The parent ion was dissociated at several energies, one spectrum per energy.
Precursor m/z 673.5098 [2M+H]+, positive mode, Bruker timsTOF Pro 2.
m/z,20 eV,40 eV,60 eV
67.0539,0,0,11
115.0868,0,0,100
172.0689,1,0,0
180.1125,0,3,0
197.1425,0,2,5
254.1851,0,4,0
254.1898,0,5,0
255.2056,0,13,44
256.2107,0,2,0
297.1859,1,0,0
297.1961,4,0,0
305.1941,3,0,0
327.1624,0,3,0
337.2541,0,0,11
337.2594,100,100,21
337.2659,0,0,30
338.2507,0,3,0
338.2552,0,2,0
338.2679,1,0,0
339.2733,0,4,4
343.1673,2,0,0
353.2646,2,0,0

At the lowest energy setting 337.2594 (C18H33N4O2+) is the base peak; at the highest, 115.0868 (C5H11N2O+) is.
formula	C18H32N4O2
smiles	Cc1nccn1CC(C)CNC(=O)NC(C)(CO)C1CCCCC1
